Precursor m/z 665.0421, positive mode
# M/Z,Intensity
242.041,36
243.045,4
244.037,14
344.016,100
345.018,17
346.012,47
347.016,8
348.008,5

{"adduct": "[2M+Na]+", "formula": "C12H16ClNO3S2", "precursor_ion": "C24H32Cl2N2NaO6S4+", "instrument": "Bruker timsTOF Pro 2", "collision_energy": "stepped 20/40/60 eV", "ccs": "237.5"}
